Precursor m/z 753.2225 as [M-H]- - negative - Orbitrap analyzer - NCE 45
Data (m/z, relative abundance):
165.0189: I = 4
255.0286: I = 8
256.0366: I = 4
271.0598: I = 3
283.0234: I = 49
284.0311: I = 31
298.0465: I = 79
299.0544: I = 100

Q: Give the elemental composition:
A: C34H42O19
Q: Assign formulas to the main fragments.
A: 299.0544 C16H11O6-, 298.0465 C16H10O6-, 284.0311 C15H8O6-, 283.0234 C15H7O6-, 271.0598 C15H11O5-, 256.0366 C14H8O5-, 255.0286 C14H7O5-
Q: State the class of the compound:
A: Flavonoids / Flavonoid glycosides
Q: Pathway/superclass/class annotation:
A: Shikimates and Phenylpropanoids > Flavonoids
Q: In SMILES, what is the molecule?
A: OC1C(OC2C(O)C(C)OC(OCC3OC(Oc4c(-c5ccc(O)cc5)oc5cc(OC)cc(O)c5c4=O)C(O)C(O)C3O)C2O)OC(C)C(O)C1O
Q: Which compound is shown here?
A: Catharticin
